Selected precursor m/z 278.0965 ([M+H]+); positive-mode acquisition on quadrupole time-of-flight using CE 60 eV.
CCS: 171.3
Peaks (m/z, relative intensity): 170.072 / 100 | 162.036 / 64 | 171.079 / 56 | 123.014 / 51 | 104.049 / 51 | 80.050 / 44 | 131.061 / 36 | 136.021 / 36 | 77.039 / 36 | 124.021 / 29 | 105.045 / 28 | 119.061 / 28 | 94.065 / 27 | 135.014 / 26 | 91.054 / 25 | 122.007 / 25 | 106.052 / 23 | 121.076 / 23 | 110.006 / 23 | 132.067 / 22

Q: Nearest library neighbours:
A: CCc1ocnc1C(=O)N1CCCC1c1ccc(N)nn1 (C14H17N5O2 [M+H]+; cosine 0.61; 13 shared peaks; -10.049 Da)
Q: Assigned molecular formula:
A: C13H15N3O2S
Q: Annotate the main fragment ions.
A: 131.061 C8H7N2+; 119.061 C7H7N2+; 105.045 C6H5N2+; 104.049 C7H6N+; 80.050 C5H6N+
Q: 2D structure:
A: CCn1nc(C)c(C=Cc2ncc(C(=O)O)s2)c1C
